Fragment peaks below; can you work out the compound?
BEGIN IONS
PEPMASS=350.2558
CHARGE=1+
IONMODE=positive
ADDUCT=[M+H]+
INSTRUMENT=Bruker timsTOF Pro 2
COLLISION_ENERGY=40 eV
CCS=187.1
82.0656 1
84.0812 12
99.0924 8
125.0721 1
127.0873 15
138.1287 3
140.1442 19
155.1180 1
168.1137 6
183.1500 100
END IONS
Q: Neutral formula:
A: C18H31N5O2
Q: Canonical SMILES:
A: CC(C)CN1CCC(NC(=O)N2CCN(Cc3ccon3)CC2)CC1
